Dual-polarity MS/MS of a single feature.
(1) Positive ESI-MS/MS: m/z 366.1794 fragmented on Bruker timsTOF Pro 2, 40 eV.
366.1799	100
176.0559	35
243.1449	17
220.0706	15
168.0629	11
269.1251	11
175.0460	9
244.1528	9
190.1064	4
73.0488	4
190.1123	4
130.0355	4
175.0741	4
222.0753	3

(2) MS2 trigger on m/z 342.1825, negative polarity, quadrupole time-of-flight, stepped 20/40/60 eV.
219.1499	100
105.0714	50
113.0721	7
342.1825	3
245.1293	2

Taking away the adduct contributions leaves 343.1902 from 366.1794 as [M+Na]+; 343.1898 from 342.1825 as [M-H]-.
1. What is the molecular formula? C19H25N3O3
2. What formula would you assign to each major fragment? from the [M-H]- precursor, 219.1499 C13H19N2O-; 113.0721 C5H9N2O-; 105.0714 C8H9-
3. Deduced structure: Cc1ccccc1CC(C)(C)NC(=O)CNC(=O)NCc1ccco1
